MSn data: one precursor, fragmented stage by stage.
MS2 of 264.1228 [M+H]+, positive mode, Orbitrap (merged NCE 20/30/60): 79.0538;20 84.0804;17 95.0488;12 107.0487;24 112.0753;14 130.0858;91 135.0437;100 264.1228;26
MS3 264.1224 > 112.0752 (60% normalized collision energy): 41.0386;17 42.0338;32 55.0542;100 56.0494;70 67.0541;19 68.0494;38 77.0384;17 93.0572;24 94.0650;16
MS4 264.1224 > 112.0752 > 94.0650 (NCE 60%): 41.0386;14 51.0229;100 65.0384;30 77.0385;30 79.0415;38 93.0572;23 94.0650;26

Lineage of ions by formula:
C14H18NO4+ -(C8H8O3)-> C6H10NO+ -(H2O)-> C6H8N+
Formula	C14H17NO4
Smiles	c1(O)ccc(C)cc1C(=O)N1CCC(C(=O)O)CC1
